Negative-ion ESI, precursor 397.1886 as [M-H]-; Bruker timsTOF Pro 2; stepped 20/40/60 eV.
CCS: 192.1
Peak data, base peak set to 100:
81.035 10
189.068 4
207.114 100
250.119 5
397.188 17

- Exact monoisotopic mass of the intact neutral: 398.1954
- Give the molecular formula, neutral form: C21H26N4O4
- Which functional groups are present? amide; urea; benzene ring; piperidine; furan
- Which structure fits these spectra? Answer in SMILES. CC(=O)Nc1ccc(CNC(=O)N2CCC(NC(=O)c3ccoc3C)CC2)cc1
